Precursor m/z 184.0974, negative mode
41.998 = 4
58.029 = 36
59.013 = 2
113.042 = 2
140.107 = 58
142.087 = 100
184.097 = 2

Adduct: [M-H]-
Formula: C9H15NO3
Rdbe: 3
Name: 1-Acetyl-2-piperidineacetic Acid
Smiles: CC(=O)N1CCCCC1CC(=O)O
Instrument: Orbitrap ID-X
Collision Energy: NCE 30%
